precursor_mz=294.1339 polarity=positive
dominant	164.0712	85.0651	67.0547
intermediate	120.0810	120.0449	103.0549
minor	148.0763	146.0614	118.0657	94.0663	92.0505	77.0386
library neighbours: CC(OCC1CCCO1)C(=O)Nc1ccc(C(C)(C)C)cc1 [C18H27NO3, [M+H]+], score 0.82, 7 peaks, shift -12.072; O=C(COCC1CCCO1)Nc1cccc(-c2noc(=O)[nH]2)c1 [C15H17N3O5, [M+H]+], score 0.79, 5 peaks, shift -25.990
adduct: [M+H]+
formula: C15H19NO5
fragments: 164.0712 C9H10NO2+, 85.0651 C5H9O+, 67.0547 C5H7+
diagnostic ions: 77.0386 = phenyl
smiles: C1COC(COC(C)C(=O)Nc2ccc(C(=O)O)cc2)C1
name: 4-{2-[(oxolan-2-yl)methoxy]propanamido}benzoic acid
instrument: Bruker timsTOF Pro 2
collision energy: 40 eV
ccs: 171.6
